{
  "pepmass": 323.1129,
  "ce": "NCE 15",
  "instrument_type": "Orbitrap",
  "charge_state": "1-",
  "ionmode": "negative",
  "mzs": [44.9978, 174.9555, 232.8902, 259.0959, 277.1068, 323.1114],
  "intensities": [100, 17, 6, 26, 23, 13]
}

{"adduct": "[M+HCOO]-", "formula": "C15H18O5", "name": "dictamdiol A", "smiles": "CC1=C2C(O)C(=O)OC(c3ccoc3)C2(C)CCC1O", "reported_from": "Dictamnus dasycarpus"}
